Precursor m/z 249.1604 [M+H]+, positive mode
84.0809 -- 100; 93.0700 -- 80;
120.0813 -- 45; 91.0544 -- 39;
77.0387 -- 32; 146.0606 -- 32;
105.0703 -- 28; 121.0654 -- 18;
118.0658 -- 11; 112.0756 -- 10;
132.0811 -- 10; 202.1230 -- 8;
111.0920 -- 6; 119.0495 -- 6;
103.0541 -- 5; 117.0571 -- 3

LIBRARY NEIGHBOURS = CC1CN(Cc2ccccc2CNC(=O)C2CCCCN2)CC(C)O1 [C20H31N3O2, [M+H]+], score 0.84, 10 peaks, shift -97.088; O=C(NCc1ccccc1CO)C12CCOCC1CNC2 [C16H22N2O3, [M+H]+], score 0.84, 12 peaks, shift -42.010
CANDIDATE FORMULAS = C11H21FN2O3 (-2.0 ppm), C14H20N2O2 (+2.6 ppm), C12H25O3P (-4.1 ppm); 7 CHNOPSFCl formulas within 10 ppm
FORMULA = C14H20N2O2
FRAGMENTS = 120.0813 C8H10N+; 93.0700 C7H9+; 84.0809 C5H10N+
SMILES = O=C(NCc1ccccc1CO)C1CCCNC1
NAME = N-{[2-(hydroxymethyl)phenyl]methyl}piperidine-3-carboxamide
INSTRUMENT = Bruker timsTOF Pro 2
COLLISION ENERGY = 40 eV
CCS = 159.7
